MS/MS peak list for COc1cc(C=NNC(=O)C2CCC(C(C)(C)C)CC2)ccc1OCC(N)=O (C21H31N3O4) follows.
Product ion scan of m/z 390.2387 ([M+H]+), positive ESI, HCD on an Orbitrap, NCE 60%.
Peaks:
**DOMINANT (over 30%)** 55.0539 [C4H7+]	57.0696 [C4H9+]	83.0851 [C6H11+]	136.0515	139.0385	147.0309 [C8H5NO2+]	150.0545 [C8H8NO2+]	164.0576 [C8H8N2O2+]	167.0812 [C8H11N2O2+]	184.1689 [C11H22NO+]
**INTERMEDIATE (5 to 30%)** 69.0696 [C5H9+]	151.0498	151.0860 [C8H11N2O+]	152.0700 [C8H10NO2+]	179.0810 [C9H11N2O2+]	191.0446 [C9H7N2O3+]
